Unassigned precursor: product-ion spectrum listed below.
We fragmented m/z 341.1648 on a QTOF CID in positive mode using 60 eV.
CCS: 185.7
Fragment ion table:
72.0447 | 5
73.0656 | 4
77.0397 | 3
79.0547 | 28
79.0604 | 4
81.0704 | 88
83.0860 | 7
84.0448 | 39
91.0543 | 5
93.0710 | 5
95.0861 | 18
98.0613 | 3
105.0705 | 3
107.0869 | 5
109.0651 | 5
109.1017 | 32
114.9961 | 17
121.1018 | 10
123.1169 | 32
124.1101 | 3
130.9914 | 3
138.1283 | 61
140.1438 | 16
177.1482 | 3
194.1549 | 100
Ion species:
[M+H]+
Anyone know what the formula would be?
C15H24N4O3S
What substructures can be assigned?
amide; sulfonamide; pyrrolidine; pyrazole
Q: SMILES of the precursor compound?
CC1(C)CN(C(=O)CCn2cc(S(N)(=O)=O)cn2)C2CCCC21
